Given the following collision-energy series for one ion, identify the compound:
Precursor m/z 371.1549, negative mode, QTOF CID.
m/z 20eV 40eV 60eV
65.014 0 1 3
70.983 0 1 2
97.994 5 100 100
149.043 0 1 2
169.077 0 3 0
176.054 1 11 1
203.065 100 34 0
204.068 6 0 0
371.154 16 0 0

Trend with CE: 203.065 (C11H11N2S-) dominant early, 97.994 (C3H2N2S-) dominant late.
{"adduct": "[M-H]-", "fragments": "203.065 C11H11N2S-, 176.054 C10H10NS-, 97.994 C3H2N2S-", "formula": "C19H24N4O2S", "smiles": "CNC(=O)C1CCCN1CC(=O)Nc1ncc(Cc2cccc(C)c2)s1"}
